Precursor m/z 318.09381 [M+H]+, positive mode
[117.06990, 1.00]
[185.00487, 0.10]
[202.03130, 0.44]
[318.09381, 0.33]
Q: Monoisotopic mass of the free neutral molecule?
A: 317.0863
Q: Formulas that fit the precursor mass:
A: C17H13F2NO3 (+0.6 ppm), C12H13F6NO2 (+4.7 ppm), C12H22ClF2NS2 (+4.8 ppm); 31 CHNOPSFCl formulas within 5 ppm
Q: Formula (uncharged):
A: C17H13F2NO3
Q: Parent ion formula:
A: C17H14F2NO3+
Q: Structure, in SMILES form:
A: O=C(NC1Cc2ccccc2C1)c1ccc2c(c1)OC(F)(F)O2
Q: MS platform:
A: Orbitrap ID-X
Q: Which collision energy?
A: NCE 20%
